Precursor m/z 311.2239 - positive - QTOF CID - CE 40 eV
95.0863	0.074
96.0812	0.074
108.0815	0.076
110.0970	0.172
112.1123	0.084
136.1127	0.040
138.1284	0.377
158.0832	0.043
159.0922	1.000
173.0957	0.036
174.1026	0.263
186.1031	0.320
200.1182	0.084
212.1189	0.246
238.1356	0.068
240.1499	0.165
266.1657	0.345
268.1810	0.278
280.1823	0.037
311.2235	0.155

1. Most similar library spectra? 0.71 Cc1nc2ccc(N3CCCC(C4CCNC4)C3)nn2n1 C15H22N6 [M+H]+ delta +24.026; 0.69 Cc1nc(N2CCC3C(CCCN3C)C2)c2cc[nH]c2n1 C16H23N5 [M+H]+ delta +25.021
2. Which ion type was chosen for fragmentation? [M+H]+
3. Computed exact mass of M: 310.2157
4. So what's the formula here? C19H26N4
5. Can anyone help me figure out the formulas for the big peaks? 268.1810 C17H22N3+, 266.1657 C17H20N3+, 186.1031 C11H12N3+, 159.0922 C10H11N2+, 138.1284 C9H16N+
6. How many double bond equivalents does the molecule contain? 9
7. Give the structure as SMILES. Cc1cc2ncnc(N3CCCC4CN(C)CCC43)c2cc1C
